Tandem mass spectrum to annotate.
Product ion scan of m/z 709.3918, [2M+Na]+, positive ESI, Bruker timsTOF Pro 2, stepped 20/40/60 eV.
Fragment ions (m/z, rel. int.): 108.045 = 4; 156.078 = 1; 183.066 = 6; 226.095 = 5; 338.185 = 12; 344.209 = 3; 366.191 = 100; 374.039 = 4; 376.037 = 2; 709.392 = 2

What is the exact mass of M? 343.2008
Formula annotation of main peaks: 366.191 C18H25N5NaO2+
Deduce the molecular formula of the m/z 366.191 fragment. C18H25N5NaO2+
Composition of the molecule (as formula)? C18H25N5O2
Structure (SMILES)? CN(Cc1nnn(CC(O)CC2CCCC2)n1)C(=O)c1ccccc1
